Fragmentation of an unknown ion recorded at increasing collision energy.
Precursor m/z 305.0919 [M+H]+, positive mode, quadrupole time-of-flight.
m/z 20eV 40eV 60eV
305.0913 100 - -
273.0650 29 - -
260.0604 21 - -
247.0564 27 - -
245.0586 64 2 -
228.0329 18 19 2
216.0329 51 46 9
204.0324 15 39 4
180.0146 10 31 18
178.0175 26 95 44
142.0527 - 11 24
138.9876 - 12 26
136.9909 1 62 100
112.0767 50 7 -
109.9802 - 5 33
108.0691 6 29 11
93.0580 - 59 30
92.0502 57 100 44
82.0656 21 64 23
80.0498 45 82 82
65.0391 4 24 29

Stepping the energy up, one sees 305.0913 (C13H14ClN6O+) lose its lead to 136.9909 (C6H2ClN2+).
- Fragment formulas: 273.0650 C12H10ClN6+, 216.0329 C11H7ClN3+, 204.0324 C10H7ClN3+, 178.0175 C8H5ClN3+, 136.9909 C6H2ClN2+, 109.9802 C5HClN+, 108.0691 C6H8N2+, 82.0656 C5H8N+
- Formula: C13H13ClN6O
- Structure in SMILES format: COC1CN(c2ncc(C#N)cc2Cl)CC1c1c[nH]nn1
